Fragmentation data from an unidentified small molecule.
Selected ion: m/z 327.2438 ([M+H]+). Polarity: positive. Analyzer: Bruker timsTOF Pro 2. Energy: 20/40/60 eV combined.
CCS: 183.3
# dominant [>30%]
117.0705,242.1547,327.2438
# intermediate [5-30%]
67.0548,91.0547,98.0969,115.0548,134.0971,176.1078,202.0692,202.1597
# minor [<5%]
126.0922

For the [M+H]+ case the neutral comes to 327.2438 - 1.0073 = 326.2365 Da.
Only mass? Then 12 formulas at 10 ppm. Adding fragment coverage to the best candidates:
C13H32ClFN6 +1.3 ppm, 37%
C21H30N2O +2.2 ppm, 97%
C11H28F2N8O +3.4 ppm, 36%
C14H27FN8 +6.9 ppm, 82%
m/z 176.1078 is explained by C21H30N2O as C11H14NO+; no subformula of C14H27FN8 matches it.
Note: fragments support C21H30N2O best. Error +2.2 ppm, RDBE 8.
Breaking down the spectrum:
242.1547 C16H20NO+, loss of piperidine (C5H11N)
176.1078 C11H14NO+, loss of C10H17N
134.0971 C9H12N+, loss of C12H19NO
117.0705 C9H9+, loss of C12H22N2O
91.0547 C7H7+, loss of C14H24N2O; benzyl/tropylium
Possible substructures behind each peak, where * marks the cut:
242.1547 *CC(Cc1ccccc1)NC(=O)CC1C=CCC1
176.1078 *CC(=O)NC(C*)Cc1ccccc1
134.0971 *CC(Cc1ccccc1)N*
117.0705 *CC(*)Cc1ccccc1
On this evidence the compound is 2-(cyclopent-2-en-1-yl)-N-[1-phenyl-3-(piperidin-1-yl)propan-2-yl]acetamide (C21H30N2O), SMILES O=C(CC1C=CCC1)NC(Cc1ccccc1)CN1CCCCC1.
